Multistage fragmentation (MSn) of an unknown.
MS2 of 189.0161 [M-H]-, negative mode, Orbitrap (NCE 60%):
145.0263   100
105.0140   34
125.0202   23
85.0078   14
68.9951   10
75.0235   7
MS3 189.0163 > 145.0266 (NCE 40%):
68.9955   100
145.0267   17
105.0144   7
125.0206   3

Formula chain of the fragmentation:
C8H4F3O2- -(CO2)-> C7H4F3-
FORMULA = C8H5F3O2
SMILES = O=C(O)c1cccc(C(F)(F)F)c1
NAME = 3-(Trifluoromethyl)benzoic acid
